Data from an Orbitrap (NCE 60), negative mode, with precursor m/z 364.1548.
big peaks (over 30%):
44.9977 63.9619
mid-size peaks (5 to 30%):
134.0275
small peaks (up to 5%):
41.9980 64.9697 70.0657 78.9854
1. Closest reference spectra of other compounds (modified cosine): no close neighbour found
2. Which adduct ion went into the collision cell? [M+HCOO]-
3. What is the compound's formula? C13H25N3O4S
4. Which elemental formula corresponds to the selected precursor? C14H26N3O6S-
5. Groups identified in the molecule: sulfone; tertiary amine; urea; morpholine
6. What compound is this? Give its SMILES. CC1(C)COCCN1CCNC(=O)N1CCS(=O)(=O)CC1
